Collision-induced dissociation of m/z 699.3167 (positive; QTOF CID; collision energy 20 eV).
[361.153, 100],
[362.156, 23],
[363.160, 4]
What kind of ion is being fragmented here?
[2M+Na]+
What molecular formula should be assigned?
C20H22N2O3
Peak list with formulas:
361.153 C20H22N2NaO3+
